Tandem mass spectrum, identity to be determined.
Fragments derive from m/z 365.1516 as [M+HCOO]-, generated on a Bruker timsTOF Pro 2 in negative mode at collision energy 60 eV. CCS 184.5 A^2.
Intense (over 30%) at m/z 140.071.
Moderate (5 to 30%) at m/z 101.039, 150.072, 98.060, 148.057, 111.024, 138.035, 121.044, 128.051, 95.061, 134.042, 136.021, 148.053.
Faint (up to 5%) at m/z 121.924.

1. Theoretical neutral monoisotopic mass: 320.1536
2. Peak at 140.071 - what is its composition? C7H10NO2-
3. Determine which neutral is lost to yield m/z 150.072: C9H13NO5
4. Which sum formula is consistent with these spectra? C17H21FN2O3
5. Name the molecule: 1-[3-(6-fluoro-1,2,3,4-tetrahydroisoquinoline-2-carbonyl)-3-hydroxypiperidin-1-yl]ethan-1-one
6. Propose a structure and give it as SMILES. CC(=O)N1CCCC(O)(C(=O)N2CCc3cc(F)ccc3C2)C1
